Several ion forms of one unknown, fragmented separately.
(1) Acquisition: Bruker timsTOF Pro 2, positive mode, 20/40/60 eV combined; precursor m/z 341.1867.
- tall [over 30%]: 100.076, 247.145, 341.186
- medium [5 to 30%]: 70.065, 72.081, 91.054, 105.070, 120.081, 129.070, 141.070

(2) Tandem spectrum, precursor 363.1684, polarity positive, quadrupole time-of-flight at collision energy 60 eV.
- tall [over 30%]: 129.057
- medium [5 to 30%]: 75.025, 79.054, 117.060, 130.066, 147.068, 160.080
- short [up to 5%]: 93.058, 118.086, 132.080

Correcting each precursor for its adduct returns 340.1794 from 341.1867 as [M+H]+; 340.1792 from 363.1684 as [M+Na]+.
1. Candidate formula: C20H24N2O3
2. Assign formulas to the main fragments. from the [M+Na]+ precursor, 147.068 C9H9NO+, 130.066 C9H8N+, 129.057 C9H7N+, 117.060 C8H7N+, 75.025 C6H3+
3. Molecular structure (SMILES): CN1CCOC(C(=O)NCc2ccccc2COc2ccccc2)C1
